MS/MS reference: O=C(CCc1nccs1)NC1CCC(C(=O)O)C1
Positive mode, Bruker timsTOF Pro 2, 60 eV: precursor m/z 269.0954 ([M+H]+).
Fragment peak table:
peaks = [(86.007, 4, "C3H4NS+"), (98.007, 70, "C4H4NS+"), (112.022, 100, "C5H6NS+"), (140.017, 11, "C6H6NOS+")]
CCS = 160.7
